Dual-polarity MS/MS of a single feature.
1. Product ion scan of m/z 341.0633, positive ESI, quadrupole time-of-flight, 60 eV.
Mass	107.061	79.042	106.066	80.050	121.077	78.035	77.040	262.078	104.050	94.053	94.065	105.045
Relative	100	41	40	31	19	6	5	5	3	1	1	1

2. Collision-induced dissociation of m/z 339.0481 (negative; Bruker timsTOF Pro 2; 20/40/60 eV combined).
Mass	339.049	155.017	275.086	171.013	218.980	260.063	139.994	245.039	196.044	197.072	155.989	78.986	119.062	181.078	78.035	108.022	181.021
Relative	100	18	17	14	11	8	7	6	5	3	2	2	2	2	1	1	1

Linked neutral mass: 340.0560 from 341.0633 as [M+H]+; 340.0554 from 339.0481 as [M-H]-
{"formula": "C14H16N2O4S2", "fragments": "from the [M-H]- precursor, 260.063 C13H12N2O2S-; 245.039 C12H9N2O2S-; 218.980 C7H7O4S2-; 155.017 C7H7O2S-; 139.994 C6H4O2S-", "smiles": "CC(NS(=O)(=O)c1ccc(S(C)(=O)=O)cc1)c1cccnc1"}
